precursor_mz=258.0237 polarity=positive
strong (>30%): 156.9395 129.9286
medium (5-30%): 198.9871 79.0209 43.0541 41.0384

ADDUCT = [M+H]+
NEUTRAL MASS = 257.0164
FORMULA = C9H12BrN3O
SMILES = CNC(=O)c1nc(C(C)C)ncc1Br
INSTRUMENT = Orbitrap ID-X
COLLISION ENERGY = NCE 60%
